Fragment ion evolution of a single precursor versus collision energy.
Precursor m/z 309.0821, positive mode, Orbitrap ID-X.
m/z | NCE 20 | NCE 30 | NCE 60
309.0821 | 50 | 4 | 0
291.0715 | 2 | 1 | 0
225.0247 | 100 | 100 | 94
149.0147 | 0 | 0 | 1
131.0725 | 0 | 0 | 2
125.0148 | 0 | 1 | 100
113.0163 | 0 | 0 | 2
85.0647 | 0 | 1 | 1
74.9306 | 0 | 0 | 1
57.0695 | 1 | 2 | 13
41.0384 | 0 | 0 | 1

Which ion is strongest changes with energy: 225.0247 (C10H10ClN2S+) at the low end, 125.0148 (C7H6Cl+) at the high end.
{"adduct": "[M+H]+", "fragments": "225.0247 C10H10ClN2S+, 125.0148 C7H6Cl+, 57.0695 C4H9+", "formula": "C15H17ClN2OS", "smiles": "CCCCC(=O)Nc1ncc(Cc2ccccc2Cl)s1"}
